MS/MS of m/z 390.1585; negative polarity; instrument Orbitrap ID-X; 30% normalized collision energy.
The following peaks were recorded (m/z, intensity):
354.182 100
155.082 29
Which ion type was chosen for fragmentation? [M+Cl]-
What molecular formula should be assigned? C20H25N3O3
Best-matching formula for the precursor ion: C20H25ClN3O3-
Which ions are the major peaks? 354.182 C20H24N3O3-
Any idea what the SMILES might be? CC1(C(=O)NC2CC(=O)N(C3CC3c3ccccc3)C2)CCC(=O)NC1
